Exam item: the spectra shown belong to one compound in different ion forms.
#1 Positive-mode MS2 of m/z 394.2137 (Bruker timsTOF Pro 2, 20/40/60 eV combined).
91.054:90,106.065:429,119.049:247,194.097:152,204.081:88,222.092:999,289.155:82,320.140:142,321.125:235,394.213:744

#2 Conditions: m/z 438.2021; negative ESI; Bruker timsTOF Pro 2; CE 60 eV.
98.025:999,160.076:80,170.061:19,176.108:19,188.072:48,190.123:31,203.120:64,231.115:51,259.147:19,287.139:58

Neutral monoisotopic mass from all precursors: 393.2064 from 394.2137 as [M+H]+; 393.2039 from 438.2021 as [M+HCOO]-.
FORMULA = C23H27N3O3
FRAGMENTS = from the [M+HCOO]- precursor, 287.139 C16H19N2O3-, 231.115 C13H15N2O2-, 203.120 C12H15N2O-, 160.076 C10H10NO-, 98.025 C4H4NO2-
SMILES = C1(=O)CC(C(=O)NCc2cccc(C(=O)NC(C)CC)c2)CN1c1ccccc1
